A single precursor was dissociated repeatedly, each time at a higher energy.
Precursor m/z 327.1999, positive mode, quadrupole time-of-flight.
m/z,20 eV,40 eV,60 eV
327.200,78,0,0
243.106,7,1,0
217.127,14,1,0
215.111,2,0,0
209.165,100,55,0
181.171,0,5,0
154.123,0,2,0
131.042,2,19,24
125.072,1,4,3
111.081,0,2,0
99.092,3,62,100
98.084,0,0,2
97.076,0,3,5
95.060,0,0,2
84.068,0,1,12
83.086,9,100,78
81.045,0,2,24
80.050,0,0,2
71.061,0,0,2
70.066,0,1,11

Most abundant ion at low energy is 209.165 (C12H21N2O+); at high energy it is 99.092 (C5H11N2+).
1. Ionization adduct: [M+H]+
2. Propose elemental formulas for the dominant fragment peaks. 217.127 C9H15F2N4+; 209.165 C12H21N2O+; 131.042 C5H5F2N2+; 99.092 C5H11N2+; 84.068 C4H8N2+; 83.086 C6H11+; 81.045 C4H5N2+; 70.066 C4H8N+
3. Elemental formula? C16H24F2N4O
4. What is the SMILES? CC(C)(C(=O)N1CCN(Cc2nccn2C(F)F)CC1)C1CC1
